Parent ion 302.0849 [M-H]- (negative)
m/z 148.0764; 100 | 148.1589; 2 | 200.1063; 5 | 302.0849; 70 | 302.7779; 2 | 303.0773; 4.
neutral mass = 303.0929
candidate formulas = C16H17NO3S (-2.4 ppm), C6H13ClF3N9 (-4.2 ppm), C11H20F3NOS2 (-5.5 ppm), C10H19F2NO5S (-10.0 ppm); 45 CHNOPSFCl formulas within 10 ppm
formula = C16H17NO3S
smiles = OC(=O)c1ccc(CCC(=O)NCc2ccc(C)s2)cc1
instrument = Bruker timsTOF Pro 2
collision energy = stepped 20/40/60 eV
ccs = 187.2
